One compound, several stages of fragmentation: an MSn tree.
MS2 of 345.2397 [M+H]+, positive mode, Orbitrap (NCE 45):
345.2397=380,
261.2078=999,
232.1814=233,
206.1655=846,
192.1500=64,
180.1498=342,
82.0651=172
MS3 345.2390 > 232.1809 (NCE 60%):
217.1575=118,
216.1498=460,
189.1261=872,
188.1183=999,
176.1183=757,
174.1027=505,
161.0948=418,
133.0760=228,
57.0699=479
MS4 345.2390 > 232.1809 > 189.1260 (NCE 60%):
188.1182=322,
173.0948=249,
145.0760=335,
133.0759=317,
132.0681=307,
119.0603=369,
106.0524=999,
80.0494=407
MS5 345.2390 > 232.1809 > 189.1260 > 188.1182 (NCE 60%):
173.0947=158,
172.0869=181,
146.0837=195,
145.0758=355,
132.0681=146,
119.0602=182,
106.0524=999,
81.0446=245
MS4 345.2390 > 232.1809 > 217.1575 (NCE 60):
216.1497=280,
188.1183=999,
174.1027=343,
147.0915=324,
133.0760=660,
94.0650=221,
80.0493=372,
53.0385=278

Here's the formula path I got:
C18H29N6O+ -(C4H7N3O)-> C14H22N3+ -(C3H7)-> C11H15N3+ -(H)-> C11H14N3+
C18H29N6O+ -(C4H7N3O)-> C14H22N3+ -(CH3)-> C13H19N3+
FORMULA	C18H28N6O
SMILES	CCc1cc(N2CCN(Cc3nnc(C)o3)CC2)nc(C(C)(C)C)n1
NAME	2-tert-butyl-4-ethyl-6-{4-[(5-methyl-1,3,4-oxadiazol-2-yl)methyl]piperazin-1-yl}pyrimidine
